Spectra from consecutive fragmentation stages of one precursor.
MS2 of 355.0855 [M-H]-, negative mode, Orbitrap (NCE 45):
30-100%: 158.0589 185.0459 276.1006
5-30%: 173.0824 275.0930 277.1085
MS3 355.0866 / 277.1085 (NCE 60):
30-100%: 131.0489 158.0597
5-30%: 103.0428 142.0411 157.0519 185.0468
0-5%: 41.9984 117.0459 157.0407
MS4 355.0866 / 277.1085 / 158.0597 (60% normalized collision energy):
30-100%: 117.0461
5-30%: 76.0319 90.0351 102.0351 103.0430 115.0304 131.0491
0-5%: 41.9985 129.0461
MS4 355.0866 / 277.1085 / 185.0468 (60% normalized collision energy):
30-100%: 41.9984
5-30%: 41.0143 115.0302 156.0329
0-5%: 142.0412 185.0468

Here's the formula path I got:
C17H15N4O3S-, minus CH2O2S gives C16H13N4O-, minus C8H7O gives C8H6N4-
C17H15N4O3S-, minus CH2O2S gives C16H13N4O-, minus C7H8 gives C9H5N4O-
Which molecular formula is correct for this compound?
C17H16N4O3S
Predicted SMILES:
c1(CS(C)(=O)=O)ccc(C(=O)Nc2cccc(-c3ncn[nH]3)c2)cc1
